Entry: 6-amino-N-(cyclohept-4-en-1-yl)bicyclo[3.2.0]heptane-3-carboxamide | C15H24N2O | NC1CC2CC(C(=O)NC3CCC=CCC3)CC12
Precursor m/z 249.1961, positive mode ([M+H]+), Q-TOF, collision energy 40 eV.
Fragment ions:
65.0394 3 C5H5+
67.0555 27 C5H7+
77.0398 10 C6H5+
79.0552 4 C6H7+
80.0622 2 C6H8+
91.0548 16 C7H7+
93.0706 36 C7H9+
95.0863 100 C7H11+
110.0975 5 C7H12N+
120.0818 3 C8H10N+
121.0660 4 C8H9O+
138.0917 6 C8H12NO+
